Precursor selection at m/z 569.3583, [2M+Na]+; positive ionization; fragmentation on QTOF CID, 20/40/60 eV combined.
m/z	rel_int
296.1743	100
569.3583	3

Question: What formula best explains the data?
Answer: C16H23N3O
Question: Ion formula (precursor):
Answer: C32H46N6NaO2+
